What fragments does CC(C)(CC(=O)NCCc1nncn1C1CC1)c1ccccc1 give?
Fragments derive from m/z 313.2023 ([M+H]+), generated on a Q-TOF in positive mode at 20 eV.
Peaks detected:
strong (>30%): 153.114 313.203
medium (5-30%): 136.088 295.193
